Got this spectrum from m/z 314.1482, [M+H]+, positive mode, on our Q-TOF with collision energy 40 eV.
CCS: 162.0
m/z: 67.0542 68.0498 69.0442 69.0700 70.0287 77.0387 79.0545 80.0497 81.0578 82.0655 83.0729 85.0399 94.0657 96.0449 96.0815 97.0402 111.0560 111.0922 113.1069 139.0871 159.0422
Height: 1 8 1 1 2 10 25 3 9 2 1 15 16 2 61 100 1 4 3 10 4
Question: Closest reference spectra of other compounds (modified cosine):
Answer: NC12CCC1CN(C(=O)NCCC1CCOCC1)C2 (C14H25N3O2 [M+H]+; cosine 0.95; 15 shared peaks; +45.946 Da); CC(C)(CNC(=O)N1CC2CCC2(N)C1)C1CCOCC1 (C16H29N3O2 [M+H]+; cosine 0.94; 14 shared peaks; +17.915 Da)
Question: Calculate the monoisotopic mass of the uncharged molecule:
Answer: 313.1402
Question: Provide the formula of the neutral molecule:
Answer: C15H18F3N3O
Question: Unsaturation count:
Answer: 7
Question: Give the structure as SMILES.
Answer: NC12CCC1CN(C(=O)NCCc1cc(F)c(F)c(F)c1)C2
Question: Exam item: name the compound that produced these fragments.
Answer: rac-(1R,5S)-1-amino-N-[2-(3,4,5-trifluorophenyl)ethyl]-3-azabicyclo[3.2.0]heptane-3-carboxamide
